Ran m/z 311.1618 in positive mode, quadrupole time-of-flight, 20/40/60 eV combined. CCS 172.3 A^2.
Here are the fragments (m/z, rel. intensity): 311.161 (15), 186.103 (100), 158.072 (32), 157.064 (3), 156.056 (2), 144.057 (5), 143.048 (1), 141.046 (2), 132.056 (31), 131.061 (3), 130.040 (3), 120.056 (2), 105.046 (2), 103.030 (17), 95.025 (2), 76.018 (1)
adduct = [M+H]+
neutral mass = 310.1542
formula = C16H18N6O
groups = amide; aniline nitrogen; nitrile; pyridine; piperidine; pyrazole
smiles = CNC(=O)c1ccn(C2CCCN(c3ccc(C#N)cn3)C2)n1
